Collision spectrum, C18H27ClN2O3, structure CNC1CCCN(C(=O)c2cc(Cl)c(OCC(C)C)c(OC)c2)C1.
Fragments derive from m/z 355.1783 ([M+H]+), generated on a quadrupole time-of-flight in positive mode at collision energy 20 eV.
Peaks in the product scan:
Mz 185.001 Int 29 C8H6ClO3+;
Mz 241.063 Int 47 C12H14ClO3+;
Mz 268.075 Int 3 C13H15ClNO3+;
Mz 324.137 Int 27 C17H23ClNO3+;
Mz 355.179 Int 100 C18H28ClN2O3+
Ion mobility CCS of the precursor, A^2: 194.8
